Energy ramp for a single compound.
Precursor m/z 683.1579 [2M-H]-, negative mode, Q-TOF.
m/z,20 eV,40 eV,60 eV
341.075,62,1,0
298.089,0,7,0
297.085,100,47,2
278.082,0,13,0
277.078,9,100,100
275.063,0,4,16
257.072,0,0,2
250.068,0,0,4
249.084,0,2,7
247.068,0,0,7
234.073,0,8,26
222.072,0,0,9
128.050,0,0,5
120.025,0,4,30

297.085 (C17H11F2N2O-) dominates at low energy and 277.078 (C17H10FN2O-) at high energy.
1. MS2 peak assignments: 297.085 C17H11F2N2O-, 277.078 C17H10FN2O-, 275.063 C17H8FN2O-, 120.025 C7H3FN-
2. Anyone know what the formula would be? C18H12F2N2O3
3. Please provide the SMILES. O=C(NC(C(=O)O)c1ccc(F)cc1F)c1ccc2ncccc2c1
